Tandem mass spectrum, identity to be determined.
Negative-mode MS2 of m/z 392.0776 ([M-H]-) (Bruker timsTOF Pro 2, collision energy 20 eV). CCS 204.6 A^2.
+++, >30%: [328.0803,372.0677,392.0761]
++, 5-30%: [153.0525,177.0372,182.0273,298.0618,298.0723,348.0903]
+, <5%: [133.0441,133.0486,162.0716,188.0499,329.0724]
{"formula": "C19H17F2NO4S", "smiles": "c1cc(C2CN(C(=O)c3cc4c(s3)CCOC4)CC2C(=O)O)c(F)cc1F", "name": "(3R,4S)-4-(2,4-difluorophenyl)-1-{4H,6H,7H-thieno[3,2-c]pyran-2-carbonyl}pyrrolidine-3-carboxylic acid"}
